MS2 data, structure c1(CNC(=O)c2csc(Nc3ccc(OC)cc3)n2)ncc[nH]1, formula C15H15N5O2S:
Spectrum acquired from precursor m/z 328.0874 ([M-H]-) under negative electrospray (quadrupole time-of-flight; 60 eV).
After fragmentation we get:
90.0335 -- 3 "C6H4N-"
107.0373 -- 19
118.0301 -- 57
132.0329 -- 100
139.9915 -- 2 "C4H2N3OS-"
150.0030 -- 37
172.0532 -- 2
189.0127 -- 6 "C9H5N2OS-"
190.0207 -- 33
233.0272 -- 3 "C10H7N3O2S-"
